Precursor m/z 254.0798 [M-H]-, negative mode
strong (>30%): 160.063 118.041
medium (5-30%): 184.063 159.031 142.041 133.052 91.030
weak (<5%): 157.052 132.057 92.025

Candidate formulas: C11H9N7O (+0.9 ppm), C10H13N3O5 (+6.1 ppm), C8H15F2N3O2S (+6.9 ppm); 22 CHNOPSFCl formulas within 10 ppm. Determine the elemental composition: C11H9N7O. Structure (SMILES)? O=C(Nc1ccc(-n2cncn2)cn1)c1cc[nH]n1. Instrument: Bruker timsTOF Pro 2. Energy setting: 40 eV. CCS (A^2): 156.9.
